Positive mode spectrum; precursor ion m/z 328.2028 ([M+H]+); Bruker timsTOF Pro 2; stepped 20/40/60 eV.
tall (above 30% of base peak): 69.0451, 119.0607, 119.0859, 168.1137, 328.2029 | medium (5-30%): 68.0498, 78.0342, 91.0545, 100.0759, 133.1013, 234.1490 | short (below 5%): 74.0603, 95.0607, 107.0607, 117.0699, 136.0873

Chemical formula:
C19H25N3O2
Output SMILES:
COC1CC(c2ncc[nH]2)N(C(=O)CCc2ccc(C)cc2C)C1
